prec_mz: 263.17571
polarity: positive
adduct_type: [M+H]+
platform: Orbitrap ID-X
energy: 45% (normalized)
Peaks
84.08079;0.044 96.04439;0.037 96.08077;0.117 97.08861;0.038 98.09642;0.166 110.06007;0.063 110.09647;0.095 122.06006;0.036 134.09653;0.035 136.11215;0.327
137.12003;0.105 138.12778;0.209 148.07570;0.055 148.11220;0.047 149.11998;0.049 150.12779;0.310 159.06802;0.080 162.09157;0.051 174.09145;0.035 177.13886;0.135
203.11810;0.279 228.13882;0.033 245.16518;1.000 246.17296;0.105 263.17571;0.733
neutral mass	262.1681
formula	C15H22N2O2
neutral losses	H2O (water) to 245.16518
class	Alkaloids and derivatives > Lupin alkaloids > Matrine alkaloids
np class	Alkaloids; Lysine alkaloids; Quinolizidine alkaloids
smiles	O=C1C=CCC2C3CCC[N+]4([O-])CCCC(CN12)C34
name	Oxysophocarpine
